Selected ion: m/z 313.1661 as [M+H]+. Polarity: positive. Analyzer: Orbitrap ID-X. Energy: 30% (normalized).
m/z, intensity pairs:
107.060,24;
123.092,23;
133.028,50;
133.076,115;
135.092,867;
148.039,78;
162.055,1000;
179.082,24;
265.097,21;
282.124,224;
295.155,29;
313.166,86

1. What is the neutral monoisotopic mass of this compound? 312.1586
2. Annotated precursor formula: C17H21N4O2+
3. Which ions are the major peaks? 282.124 C16H16N3O2+; 162.055 C9H8NO2+; 135.092 C8H11N2+
4. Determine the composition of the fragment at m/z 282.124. C16H16N3O2+
5. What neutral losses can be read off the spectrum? CH5N (methylamine) to 282.124
6. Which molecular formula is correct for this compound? C17H20N4O2
7. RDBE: 10
8. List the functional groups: amide; benzene ring; piperidine; pyrazole
9. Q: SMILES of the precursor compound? CNC(=O)c1cccc(C(=O)N2CCCCC2c2ccn[nH]2)c1
